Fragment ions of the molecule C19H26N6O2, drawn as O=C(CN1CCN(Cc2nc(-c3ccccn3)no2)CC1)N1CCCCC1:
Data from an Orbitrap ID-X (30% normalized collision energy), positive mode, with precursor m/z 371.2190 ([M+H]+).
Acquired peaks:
>30%: [224.176 [C12H22N3O+]]
5-30%: [98.084 [C5H10N2+] 111.092 [C6H11N2+] 139.087 [C7H11N2O+] 258.135 [C13H16N5O+]]
<5%: [86.096 [C5H12N+] 97.076 [C5H9N2+] 98.096 [C6H12N+] 113.107 [C6H13N2+]]
